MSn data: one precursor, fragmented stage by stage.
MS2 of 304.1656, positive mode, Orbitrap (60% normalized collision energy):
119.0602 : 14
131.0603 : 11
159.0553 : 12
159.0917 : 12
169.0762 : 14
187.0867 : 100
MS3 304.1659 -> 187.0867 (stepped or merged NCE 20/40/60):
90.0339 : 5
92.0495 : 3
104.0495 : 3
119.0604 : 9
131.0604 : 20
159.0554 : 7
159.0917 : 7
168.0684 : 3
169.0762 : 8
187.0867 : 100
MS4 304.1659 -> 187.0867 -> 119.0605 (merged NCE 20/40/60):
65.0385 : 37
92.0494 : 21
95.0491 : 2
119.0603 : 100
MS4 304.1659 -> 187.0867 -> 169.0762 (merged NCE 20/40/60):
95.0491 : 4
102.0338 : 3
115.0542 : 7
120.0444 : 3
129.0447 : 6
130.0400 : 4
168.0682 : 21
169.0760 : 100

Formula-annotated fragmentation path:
C16H22N3O3+ -(C5H11NO2)-> C11H11N2O+ -(C4H4O)-> C7H7N2+
C16H22N3O3+ -(C5H11NO2)-> C11H11N2O+ -(H2O)-> C11H9N2+
Q: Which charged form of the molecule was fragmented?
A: [M+H]+
Q: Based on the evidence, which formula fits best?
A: C16H21N3O3
Q: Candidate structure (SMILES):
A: CCCn1c(=O)c(CCCOC(=O)NC)nc2ccccc21
Q: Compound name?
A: Bamaquimast
